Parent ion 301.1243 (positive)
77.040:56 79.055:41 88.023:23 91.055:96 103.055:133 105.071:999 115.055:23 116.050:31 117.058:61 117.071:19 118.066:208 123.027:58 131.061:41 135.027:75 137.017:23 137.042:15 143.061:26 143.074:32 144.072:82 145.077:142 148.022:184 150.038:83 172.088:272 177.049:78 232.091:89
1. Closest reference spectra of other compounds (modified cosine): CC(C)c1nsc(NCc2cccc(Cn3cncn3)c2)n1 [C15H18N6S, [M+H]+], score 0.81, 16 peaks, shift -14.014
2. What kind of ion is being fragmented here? [M+H]+
3. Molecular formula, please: C14H16N6S
4. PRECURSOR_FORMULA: C14H17N6S+
5. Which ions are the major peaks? 172.088 C10H10N3+; 118.066 C8H8N+; 105.071 C8H9+
6. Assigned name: 3-ethyl-N-({3-[(1H-1,2,4-triazol-1-yl)methyl]phenyl}methyl)-1,2,4-thiadiazol-5-amine
7. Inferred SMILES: CCc1nsc(NCc2cccc(Cn3cncn3)c2)n1
8. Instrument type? Bruker timsTOF Pro 2
9. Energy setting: 40 eV
10. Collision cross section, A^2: 162.9
